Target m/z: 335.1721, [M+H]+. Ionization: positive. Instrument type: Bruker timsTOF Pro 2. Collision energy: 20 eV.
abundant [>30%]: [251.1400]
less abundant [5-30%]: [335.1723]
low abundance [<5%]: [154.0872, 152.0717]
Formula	C16H22N4O4
Fragments	251.1400 C13H19N2O3+
Name	(2R,3S)-4-[(3,4-dimethoxypyridin-2-yl)methyl]-2-methyl-3-(3-methyl-1,2,4-oxadiazol-5-yl)morpholine
Smiles	COc1ccnc(CN2CCOC(C)C2c2nc(C)no2)c1OC
